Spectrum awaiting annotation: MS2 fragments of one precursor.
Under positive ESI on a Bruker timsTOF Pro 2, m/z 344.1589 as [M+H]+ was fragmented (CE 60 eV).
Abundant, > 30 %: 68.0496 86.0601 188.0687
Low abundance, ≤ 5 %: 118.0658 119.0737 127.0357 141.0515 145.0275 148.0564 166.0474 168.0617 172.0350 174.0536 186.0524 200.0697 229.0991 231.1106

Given [M+H]+, one obtains M = 344.1589 - 1.0073 = 343.1516 Da.
Taking C16H20F3N3O2 from the 52 candidates at 10 ppm (+2.5 ppm error, RDBE 7).
Fragment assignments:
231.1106 C11H14F3N2+, loss of C5H7NO2
188.0687 C9H9F3N+, loss of C7H12N2O2
168.0617 C9H8F2N+, loss of C7H13FN2O2
86.0601 C4H8NO+, loss of C12H13F3N2O
68.0496 C4H6N+, loss of C12H15F3N2O2
Verdict: 5-{4-[3-(trifluoromethyl)phenyl]piperazine-1-carbonyl}pyrrolidin-3-ol, formula C16H20F3N3O2, SMILES O=C(C1CC(O)CN1)N1CCN(c2cccc(C(F)(F)F)c2)CC1.
